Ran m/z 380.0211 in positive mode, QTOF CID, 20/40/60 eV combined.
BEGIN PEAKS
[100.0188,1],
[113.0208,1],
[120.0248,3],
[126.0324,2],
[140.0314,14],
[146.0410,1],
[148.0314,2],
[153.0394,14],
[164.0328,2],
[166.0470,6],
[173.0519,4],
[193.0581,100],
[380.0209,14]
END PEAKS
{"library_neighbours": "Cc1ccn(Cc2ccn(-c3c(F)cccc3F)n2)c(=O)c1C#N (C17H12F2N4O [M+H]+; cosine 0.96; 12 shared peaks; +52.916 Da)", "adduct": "[M+H]+", "formula": "C16H12BrF2N3O", "precursor_ion": "C16H13BrF2N3O+", "fragments": "193.0581 C10H7F2N2+", "smiles": "n1c(Cn2cc(Br)cc(C)c2=O)ccn1-c1c(F)cccc1F"}
